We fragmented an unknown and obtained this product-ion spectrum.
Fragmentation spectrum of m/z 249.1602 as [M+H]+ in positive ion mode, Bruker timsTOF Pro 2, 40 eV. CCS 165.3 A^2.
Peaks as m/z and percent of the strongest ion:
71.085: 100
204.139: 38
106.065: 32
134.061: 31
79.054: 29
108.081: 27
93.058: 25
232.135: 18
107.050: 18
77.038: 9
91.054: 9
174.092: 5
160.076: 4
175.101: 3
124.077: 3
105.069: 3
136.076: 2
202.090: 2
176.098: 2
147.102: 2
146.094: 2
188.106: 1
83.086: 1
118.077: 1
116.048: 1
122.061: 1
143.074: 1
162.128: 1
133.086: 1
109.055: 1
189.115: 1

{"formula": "C14H20N2O2", "smiles": "CCC(C)(C)C(=O)Nc1ccc(C)c(C(N)=O)c1"}
